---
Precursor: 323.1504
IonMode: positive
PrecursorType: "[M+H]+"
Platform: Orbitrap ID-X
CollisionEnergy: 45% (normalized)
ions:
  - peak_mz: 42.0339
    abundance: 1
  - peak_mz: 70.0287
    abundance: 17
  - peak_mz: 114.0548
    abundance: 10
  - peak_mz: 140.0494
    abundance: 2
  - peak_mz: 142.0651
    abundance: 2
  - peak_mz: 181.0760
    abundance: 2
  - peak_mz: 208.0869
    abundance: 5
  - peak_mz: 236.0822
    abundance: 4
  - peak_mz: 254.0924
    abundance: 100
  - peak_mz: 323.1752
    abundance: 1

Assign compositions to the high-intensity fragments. 236.0822 C14H10N3O+, 208.0869 C13H10N3+, 114.0548 C5H8NO2+, 70.0287 C3H4NO+. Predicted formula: C18H18N4O2. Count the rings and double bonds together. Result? 12. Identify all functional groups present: amide; benzene ring; morpholine; pyrazole; pyrimidine. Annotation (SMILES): O=C(c1cc2nc(-c3ccccc3)cc(C)n2n1)N1CCOCC1. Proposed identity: 7-methyl-2-(4-morpholinylcarbonyl)-5-phenylpyrazolo[1,5-a]pyrimidine.
